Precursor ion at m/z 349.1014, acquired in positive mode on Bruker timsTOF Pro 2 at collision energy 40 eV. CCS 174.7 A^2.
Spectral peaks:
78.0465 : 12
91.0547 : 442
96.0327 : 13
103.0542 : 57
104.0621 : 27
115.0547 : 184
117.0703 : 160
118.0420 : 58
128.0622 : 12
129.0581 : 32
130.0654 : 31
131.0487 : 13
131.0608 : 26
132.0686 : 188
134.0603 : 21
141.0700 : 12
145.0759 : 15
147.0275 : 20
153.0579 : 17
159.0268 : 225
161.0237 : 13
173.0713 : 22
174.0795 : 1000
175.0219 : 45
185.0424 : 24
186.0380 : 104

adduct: [M+H]+
candidate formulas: C20H16N2O2S (+2.5 ppm), C13H26Cl2O4S (+3.6 ppm), C13H16F3N4O2P (-6.2 ppm), C25H16S (-9.0 ppm); 111 CHNOPSFCl formulas within 10 ppm
formula: C20H16N2O2S
groups: benzene ring
smiles: n1nc(CS(=O)c2ccc3ccccc3c2)oc1Cc1ccccc1
